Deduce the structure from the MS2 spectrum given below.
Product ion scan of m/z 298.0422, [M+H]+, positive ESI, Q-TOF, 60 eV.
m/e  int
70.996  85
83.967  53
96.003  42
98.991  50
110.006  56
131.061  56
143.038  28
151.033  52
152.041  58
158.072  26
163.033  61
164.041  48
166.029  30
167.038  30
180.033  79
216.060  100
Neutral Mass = 297.0339
Fragments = 216.060 C11H10N3S+; 143.038 C6H8ClN2+; 110.006 C5H4NS+
Formula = C12H12ClN3O2S
Rdbe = 8
Groups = carboxylic acid; pyrazole; thiazole; aryl chloride
Smiles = C(=O)(O)c1nc(C=Cc2nn(C)c(C)c2Cl)sc1C
